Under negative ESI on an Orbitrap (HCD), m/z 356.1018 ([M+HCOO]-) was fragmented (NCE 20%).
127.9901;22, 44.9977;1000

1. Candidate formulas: C14H18ClN3O3 (-0.2 ppm), C9H15F2N5O5 (-1.7 ppm), C12H22FNO3S2 (+3.5 ppm), C10H19F2N5S2 (-4.5 ppm); 18 CHNOPSFCl formulas within 5 ppm
2. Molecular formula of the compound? C14H18ClN3O3
3. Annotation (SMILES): CC(=O)NCC(=O)N1CCC(Oc2ccncc2Cl)CC1
